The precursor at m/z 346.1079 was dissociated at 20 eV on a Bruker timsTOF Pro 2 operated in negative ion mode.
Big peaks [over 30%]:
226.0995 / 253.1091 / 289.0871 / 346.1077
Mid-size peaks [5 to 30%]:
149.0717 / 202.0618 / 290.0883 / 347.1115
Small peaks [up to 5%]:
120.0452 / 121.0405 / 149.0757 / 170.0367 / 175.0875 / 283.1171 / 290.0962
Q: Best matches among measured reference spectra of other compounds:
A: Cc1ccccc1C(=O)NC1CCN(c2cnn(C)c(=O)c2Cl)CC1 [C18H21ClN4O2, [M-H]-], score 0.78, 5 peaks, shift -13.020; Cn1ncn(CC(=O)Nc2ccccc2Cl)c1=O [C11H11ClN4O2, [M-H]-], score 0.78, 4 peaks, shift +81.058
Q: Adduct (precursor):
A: [M-H]-
Q: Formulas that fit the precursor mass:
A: C16H18ClN5O2 (+0.8 ppm), C13H24ClF2NO3S (+5.3 ppm), C11H24ClFN3O4P (-7.3 ppm); 76 CHNOPSFCl formulas within 10 ppm
Q: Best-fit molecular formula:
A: C16H18ClN5O2
Q: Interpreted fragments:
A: 175.0875 C10H11N2O-; 149.0717 C8H9N2O-
Q: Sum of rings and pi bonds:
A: 10
Q: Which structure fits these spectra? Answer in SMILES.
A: Cn1ncc(N2CCC(NC(=O)c3cccnc3)CC2)c(Cl)c1=O
